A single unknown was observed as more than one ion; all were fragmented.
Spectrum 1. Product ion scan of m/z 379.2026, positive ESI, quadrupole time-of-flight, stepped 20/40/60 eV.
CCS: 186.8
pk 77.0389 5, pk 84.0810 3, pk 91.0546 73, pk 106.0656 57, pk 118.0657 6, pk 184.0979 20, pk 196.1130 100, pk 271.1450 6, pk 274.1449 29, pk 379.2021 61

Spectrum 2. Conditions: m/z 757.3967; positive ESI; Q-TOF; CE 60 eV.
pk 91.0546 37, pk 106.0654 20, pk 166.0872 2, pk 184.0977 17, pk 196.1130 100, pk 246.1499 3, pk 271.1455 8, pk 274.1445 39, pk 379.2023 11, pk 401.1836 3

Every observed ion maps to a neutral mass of 378.1953 from 379.2026 as [M+H]+, 378.1947 from 757.3967 as [2M+H]+.
{"formula": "C23H26N2O3", "fragments": "from the [M+H]+ precursor, 274.1449 C16H20NO3+, 196.1130 C14H14N+, 184.0979 C9H14NO3+, 106.0656 C7H8N+, 91.0546 C7H7+", "smiles": "c1(COC2CCN(C(=O)C3CC(=O)N(c4ccccc4)C3)CC2)ccccc1"}
